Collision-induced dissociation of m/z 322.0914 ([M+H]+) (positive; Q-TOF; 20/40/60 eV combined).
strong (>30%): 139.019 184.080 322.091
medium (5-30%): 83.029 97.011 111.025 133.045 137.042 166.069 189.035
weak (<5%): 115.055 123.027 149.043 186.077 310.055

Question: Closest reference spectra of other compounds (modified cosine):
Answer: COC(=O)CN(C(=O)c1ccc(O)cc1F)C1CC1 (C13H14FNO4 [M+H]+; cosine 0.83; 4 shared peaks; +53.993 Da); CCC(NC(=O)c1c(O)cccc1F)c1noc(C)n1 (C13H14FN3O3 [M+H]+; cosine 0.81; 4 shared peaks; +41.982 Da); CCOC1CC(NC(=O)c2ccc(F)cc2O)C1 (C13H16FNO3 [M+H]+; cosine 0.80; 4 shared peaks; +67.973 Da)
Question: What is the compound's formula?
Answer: C16H16FNO3S
Question: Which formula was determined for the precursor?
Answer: C16H17FNO3S+
Question: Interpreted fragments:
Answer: 189.035 C11H6FO2+; 166.069 C9H12NS+; 139.019 C7H4FO2+; 137.042 C8H9S+; 111.025 C6H4FO+; 97.011 C5H5S+; 83.029 C5H4F+
Question: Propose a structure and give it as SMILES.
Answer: O=C(c1ccc(F)cc1O)N1CC(CO)C(c2ccsc2)C1
